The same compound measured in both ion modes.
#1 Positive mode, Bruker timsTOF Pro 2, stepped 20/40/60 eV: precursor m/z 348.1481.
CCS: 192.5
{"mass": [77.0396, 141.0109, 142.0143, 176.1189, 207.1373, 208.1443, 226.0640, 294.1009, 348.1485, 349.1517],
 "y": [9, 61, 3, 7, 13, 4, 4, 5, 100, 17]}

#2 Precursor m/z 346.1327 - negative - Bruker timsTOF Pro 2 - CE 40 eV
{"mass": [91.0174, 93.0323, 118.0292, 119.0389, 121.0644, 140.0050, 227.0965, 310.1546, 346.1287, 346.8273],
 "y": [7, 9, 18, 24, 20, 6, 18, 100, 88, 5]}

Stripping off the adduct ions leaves 347.1408 from 348.1481 as [M+H]+, 347.1400 from 346.1327 as [M-H]-.
What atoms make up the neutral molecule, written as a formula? C18H22ClN3O2. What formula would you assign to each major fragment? from the [M+H]+ precursor, 294.1009 C14H17ClN3O2+, 226.0640 C11H13ClNO2+, 176.1189 C10H14N3+, 141.0109 C7H6ClO+, 77.0396 C6H5+. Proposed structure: Oc1cc(Cl)cc(CNC2CCOC2c2cnn(CC3CC3)c2)c1. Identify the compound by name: rac-3-chloro-5-({[(2R,3S)-2-[1-(cyclopropylmethyl)-1H-pyrazol-4-yl]oxolan-3-yl]amino}methyl)phenol.
